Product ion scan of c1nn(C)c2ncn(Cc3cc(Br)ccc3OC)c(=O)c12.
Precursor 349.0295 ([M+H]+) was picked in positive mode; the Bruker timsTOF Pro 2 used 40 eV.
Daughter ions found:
mid-size peaks (5-30%)	90.046 [C7H6+] 91.054 [C7H7+] 120.056
big peaks (30-100%)	92.062 [C7H8+] 168.965 [C7H6Br+] 198.977 [C8H8BrO+]
